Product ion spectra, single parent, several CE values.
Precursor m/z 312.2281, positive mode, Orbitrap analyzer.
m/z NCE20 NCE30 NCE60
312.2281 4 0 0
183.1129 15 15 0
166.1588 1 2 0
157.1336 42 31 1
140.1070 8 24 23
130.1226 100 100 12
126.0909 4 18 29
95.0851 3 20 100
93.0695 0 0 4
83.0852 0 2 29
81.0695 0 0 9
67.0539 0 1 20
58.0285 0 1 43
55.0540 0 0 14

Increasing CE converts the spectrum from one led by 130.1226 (C7H16NO+) to one led by 95.0851 (C7H11+).
Which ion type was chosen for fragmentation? [M+H]+. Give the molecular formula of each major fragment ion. 183.1129 C9H15N2O2+; 157.1336 C8H17N2O+; 140.1070 C8H14NO+; 130.1226 C7H16NO+; 126.0909 C7H12NO+; 95.0851 C7H11+; 83.0852 C6H11+; 67.0539 C5H7+. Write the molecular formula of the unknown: C16H29N3O3. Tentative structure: CNC(=O)C1CCC(NC(=O)NC2CCCCC2CO)CC1.
